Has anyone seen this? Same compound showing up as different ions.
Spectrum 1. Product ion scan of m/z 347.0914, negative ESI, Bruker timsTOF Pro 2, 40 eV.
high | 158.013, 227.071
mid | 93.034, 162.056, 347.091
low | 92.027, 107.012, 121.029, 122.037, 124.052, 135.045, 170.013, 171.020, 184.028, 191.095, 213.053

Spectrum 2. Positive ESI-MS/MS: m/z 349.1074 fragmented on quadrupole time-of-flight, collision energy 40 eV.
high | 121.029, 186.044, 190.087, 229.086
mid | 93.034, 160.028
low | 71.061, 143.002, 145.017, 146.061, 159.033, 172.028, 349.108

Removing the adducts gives 348.0987 from 347.0914 as [M-H]-, 348.1001 from 349.1074 as [M+H]+.
Identify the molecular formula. C16H17ClN4O3. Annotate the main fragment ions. from the [M-H]- precursor, 227.071 C9H12ClN4O-, 162.056 C9H8NO2-, 158.013 C5H5ClN3O-, 93.034 C6H5O-. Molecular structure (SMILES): COc1ncc(Cl)c(N2CCN(C(=O)c3ccc(O)cc3)CC2)n1.
